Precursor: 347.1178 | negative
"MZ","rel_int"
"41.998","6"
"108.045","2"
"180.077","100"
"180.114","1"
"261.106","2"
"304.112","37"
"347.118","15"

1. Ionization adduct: [M-H]-
2. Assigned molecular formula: C16H20N4O3S
3. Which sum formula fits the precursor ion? C16H19N4O3S-
4. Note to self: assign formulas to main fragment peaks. 180.077 C8H10N3O2-; 41.998 CNO-
5. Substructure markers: 41.998 = cyanate
6. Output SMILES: CC(Cc1ccsc1)NC(=O)NCc1cn(C2CC2)c(=O)[nH]c1=O
7. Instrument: Orbitrap ID-X
8. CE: NCE 15
